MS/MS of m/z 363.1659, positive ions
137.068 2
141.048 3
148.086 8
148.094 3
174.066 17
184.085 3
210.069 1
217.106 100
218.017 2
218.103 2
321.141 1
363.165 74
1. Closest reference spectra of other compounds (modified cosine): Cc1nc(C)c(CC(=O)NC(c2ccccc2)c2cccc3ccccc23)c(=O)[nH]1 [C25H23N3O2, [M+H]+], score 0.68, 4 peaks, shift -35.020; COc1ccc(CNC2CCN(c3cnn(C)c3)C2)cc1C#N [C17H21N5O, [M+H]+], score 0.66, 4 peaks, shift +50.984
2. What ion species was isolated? [M+Na]+
3. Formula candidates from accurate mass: C14H29ClN2O5 (+0.5 ppm), C16H20N8O (+2.0 ppm), C15H33ClN2S2 (-2.0 ppm), C8H21F5N8O (+2.4 ppm); 41 CHNOPSFCl formulas within 10 ppm
4. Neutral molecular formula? C16H20N8O
5. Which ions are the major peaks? 217.106 C9H14N4NaO+
6. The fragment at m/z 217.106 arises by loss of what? C7H6N4
7. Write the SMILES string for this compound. CC(NC(=O)NCCCn1cccn1)c1nnnn1-c1ccccc1
8. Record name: 1-[1-(1-phenyl-1H-1,2,3,4-tetrazol-5-yl)ethyl]-3-[3-(1H-pyrazol-1-yl)propyl]urea
9. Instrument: Bruker timsTOF Pro 2
10. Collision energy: 20 eV
11. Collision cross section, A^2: 183.9
